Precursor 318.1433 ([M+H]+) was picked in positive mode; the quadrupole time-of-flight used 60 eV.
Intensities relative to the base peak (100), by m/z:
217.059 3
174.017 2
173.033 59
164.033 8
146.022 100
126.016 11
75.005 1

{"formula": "C14H18F3N3O2", "smiles": "CC1COCCN1CCNC(=O)c1ccc(C(F)(F)F)cn1"}
